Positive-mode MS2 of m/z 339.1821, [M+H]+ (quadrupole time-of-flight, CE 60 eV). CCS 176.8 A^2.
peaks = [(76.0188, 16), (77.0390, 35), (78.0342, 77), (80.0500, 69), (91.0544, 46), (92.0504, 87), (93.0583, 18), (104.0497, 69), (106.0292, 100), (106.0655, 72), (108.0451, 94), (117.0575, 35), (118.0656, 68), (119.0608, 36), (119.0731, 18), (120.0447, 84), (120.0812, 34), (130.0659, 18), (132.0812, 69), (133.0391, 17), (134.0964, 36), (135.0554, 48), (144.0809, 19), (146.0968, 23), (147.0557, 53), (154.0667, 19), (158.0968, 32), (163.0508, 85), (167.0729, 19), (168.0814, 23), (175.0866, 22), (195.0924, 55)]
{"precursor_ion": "C19H23N4O2+", "formula": "C19H22N4O2", "rdbe": "11", "smiles": "CNC(=O)c1ccc(C(=O)N2CCCN(c3ccccc3)CC2)cn1"}
